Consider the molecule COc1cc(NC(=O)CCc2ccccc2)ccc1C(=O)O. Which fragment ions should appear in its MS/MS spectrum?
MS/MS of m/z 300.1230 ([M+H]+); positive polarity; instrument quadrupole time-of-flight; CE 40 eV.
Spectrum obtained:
**tall (over 30%)** 150.056 [C8H8NO2+]
**medium (5 to 30%)** 105.071 [C8H9+] 107.038 [C6H5NO+]
**short (up to 5%)** 91.055 [C7H7+] 92.050 [C6H6N+] 94.067 [C6H8N+] 120.045 [C7H6NO+] 135.032 [C7H5NO2+] 151.040 [C8H7O3+]
